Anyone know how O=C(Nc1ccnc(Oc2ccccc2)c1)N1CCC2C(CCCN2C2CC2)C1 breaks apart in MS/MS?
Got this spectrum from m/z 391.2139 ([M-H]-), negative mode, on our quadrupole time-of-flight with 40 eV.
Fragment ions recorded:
mass & rel. int. \\
363.1819 & 999 \\
391.2136 & 484 \\
211.0504 & 406 \\
185.0710 & 329 \\
320.1771 & 191 \\
144.0457 & 59 \\
348.2079 & 58 \\
168.0463 & 43 \\
134.0118 & 36 \\
135.0207 & 33 \\
142.0656 & 26 \\
Ion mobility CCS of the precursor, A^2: 232.3
